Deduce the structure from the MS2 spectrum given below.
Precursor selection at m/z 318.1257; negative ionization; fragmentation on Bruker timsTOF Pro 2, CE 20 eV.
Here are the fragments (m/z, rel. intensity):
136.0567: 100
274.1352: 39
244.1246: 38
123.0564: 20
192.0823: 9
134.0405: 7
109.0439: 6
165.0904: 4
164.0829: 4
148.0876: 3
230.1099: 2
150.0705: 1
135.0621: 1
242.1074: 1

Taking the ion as [M-H]-, the neutral mass is 318.1257 + 1.0073 = 319.1330 Da.
Formula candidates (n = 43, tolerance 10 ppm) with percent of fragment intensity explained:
C16H18FN3O3 -0.8 ppm, 97%
C10H19FN7O2P +2.5 ppm, 100%
C9H15F2N9O2 +4.1 ppm, 100%
Equally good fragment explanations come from C16H18FN3O3 and C9H15F2N9O2. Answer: C16H18FN3O3, with -0.8 ppm error and RDBE 9.
Can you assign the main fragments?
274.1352 C15H17FN3O-, loss of carbon dioxide (CO2)
244.1246 C14H15FN3-, loss of C2H2O3
164.0829 C8H10N3O-, loss of C8H7FO2
136.0567 C8H7FN-, loss of C8H10N2O3
134.0405 C8H5FN-, loss of C8H12N2O3
123.0564 C6H7N2O-, loss of C10H10FNO2
Each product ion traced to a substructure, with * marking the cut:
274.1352 *C(c1ccc(F)cc1)N1CCOC(c2cnn(C)c2)C1
164.0829 *N1CCOC(c2cnn(C)c2)C1
Structure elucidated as Cn1cc(C2CN(C(C(=O)O)c3ccc(F)cc3)CCO2)cn1; its formula is C16H18FN3O3.
